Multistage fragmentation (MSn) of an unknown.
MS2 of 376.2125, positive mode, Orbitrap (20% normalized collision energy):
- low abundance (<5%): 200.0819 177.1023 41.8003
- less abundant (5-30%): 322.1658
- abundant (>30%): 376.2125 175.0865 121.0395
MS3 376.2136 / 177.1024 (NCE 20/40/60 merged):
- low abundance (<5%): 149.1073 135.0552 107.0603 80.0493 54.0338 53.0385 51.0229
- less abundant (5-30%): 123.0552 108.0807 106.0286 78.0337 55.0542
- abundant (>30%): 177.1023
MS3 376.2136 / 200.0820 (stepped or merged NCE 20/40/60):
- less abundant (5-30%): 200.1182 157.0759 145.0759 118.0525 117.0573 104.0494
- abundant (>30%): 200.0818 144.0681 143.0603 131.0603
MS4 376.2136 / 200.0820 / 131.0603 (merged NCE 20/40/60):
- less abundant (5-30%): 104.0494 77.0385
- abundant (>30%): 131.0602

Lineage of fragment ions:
C22H26N5O+, minus C12H13N3 gives C10H13N2O+
C22H26N5O+, minus C11H16N2 gives C11H10N3O+, minus C3H3NO gives C8H7N2+
Adduct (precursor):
[M+H]+
Which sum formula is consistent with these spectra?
C22H25N5O
Assigned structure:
c1ccnc2[nH]cc(C3CCN(C(=O)c4ccc(NCC5CC5)nc4)CC3)c12
